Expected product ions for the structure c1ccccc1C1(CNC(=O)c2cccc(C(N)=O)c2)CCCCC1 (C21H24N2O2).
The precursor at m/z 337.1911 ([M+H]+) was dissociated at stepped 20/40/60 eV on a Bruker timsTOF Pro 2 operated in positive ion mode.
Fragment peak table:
strong (>30%): 91.055 148.040 165.066 337.191
medium (5-30%): 92.052 105.070 120.045 122.061
